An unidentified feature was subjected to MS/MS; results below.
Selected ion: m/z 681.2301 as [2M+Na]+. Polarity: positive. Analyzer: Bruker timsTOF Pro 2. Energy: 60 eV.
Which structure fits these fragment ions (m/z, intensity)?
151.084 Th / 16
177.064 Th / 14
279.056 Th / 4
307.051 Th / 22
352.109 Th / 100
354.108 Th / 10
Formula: C17H19N3O2S
Name: N,N-dimethyl-1-[2-(4-phenyl-1,3-thiazol-2-yl)acetamido]cyclopropane-1-carboxamide
Smiles: CN(C)C(=O)C1(NC(=O)Cc2nc(-c3ccccc3)cs2)CC1
